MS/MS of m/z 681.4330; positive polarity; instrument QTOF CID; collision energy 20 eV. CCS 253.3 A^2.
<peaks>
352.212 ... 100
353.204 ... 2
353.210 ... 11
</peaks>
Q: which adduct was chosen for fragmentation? [2M+Na]+. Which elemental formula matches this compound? C18H27N5O.
